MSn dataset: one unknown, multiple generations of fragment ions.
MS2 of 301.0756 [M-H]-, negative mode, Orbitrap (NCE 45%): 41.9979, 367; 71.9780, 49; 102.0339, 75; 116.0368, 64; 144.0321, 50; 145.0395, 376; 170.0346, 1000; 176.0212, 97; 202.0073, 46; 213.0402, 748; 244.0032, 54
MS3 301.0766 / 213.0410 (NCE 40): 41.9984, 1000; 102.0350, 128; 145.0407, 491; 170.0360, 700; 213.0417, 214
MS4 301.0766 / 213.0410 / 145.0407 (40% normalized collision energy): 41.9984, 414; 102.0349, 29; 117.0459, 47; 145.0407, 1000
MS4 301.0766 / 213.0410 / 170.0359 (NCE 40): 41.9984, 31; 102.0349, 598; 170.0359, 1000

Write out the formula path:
C14H13N4O2S-, minus C4H8S gives C10H5N4O2-, minus CHNO gives C9H4N3O-
Q: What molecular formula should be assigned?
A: C14H14N4O2S
Q: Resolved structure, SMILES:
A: CCCCSc1nc(=O)c2nc3ccccc3c(=O)n2[nH]1
